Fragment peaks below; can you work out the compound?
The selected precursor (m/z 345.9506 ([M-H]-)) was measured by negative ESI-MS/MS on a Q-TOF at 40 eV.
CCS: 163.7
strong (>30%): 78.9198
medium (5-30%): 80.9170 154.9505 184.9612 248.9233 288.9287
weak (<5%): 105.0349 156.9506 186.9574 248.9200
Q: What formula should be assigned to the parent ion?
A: C10H9BrN3O4S-
Q: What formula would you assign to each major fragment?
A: 184.9612 C7H6BrO-; 154.9505 C6H4Br-; 78.9198 Br-
Q: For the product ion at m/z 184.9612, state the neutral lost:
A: C3H3N3O3S
Q: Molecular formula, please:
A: C10H10BrN3O4S
Q: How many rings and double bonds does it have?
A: 7
Q: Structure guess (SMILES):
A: n1c(NS(=O)(=O)c2cc(Br)ccc2OC)noc1C
